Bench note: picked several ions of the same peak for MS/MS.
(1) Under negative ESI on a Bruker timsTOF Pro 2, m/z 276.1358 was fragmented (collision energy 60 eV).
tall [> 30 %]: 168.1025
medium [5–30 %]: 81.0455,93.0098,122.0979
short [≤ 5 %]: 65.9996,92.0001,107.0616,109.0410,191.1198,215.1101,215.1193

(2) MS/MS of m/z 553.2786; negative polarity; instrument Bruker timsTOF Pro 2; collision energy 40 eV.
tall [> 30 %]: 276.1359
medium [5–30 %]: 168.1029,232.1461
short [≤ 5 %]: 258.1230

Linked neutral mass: 277.1431 from 276.1358 as [M-H]-; 277.1429 from 553.2786 as [2M-H]-
Molecular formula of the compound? C14H19N3O3. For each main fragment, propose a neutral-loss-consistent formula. from the [M-H]- precursor, 168.1025 C9H14NO2-; 122.0979 C8H12N-; 93.0098 C4HN2O-; 92.0001 C4N2O-; 81.0455 C4H5N2-. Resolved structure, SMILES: Cc1[nH]ncc1C(=O)N1C(C(=O)O)CC2CCCCC21.
